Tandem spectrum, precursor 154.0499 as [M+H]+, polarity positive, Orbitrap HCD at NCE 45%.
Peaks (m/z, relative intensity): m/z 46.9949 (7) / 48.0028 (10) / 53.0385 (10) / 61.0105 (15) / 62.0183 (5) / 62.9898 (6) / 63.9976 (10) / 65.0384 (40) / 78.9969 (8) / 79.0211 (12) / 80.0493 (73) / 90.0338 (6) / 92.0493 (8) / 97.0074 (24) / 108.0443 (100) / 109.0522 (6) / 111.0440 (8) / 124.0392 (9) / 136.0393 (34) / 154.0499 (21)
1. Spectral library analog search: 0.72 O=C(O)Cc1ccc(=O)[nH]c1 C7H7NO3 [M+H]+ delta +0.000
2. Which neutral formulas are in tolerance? C7H7NO3 (+0.2 ppm), C5H9F2NS (+1.6 ppm)
3. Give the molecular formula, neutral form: C7H7NO3
4. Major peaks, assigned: 136.0393 C7H6NO2+; 124.0392 C6H6NO2+; 108.0443 C6H6NO+; 80.0493 C5H6N+; 65.0384 C5H5+
5. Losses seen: H2O (water) to 136.0393; CH2O (formaldehyde) to 124.0392; CH2O2 (formic acid (or H2O + CO)) to 108.0443
6. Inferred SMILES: Nc1cc(C(=O)O)ccc1O
7. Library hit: 3-Amino-4-hydroxybenzoic acid
8. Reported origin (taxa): Streptomyces griseus
